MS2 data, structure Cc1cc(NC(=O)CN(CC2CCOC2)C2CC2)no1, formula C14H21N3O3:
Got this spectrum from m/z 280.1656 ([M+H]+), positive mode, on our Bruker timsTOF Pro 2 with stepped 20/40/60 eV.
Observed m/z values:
72.081[38%]
82.066[3%]
83.049[7%]
84.081[57%]
99.056[4%]
111.056[16%]
112.076[34%]
125.108[3%]
137.034[3%]
139.051[6%]
139.087[5%]
154.123[7%]
167.119[2%]
182.118[17%]
210.124[100%]
280.166[15%]
